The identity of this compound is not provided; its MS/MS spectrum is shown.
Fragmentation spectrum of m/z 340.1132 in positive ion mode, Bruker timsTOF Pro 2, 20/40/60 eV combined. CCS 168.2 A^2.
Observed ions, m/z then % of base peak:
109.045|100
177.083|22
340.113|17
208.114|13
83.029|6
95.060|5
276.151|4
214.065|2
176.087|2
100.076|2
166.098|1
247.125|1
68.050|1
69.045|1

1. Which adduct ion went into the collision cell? [M+H]+
2. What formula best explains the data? C15H18FN3O3S
3. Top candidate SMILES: COC1CC(c2ncc[nH]2)N(S(=O)(=O)Cc2ccc(F)cc2)C1
4. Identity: 2-[(2S,4R)-1-[(4-fluorophenyl)methanesulfonyl]-4-methoxypyrrolidin-2-yl]-1H-imidazole
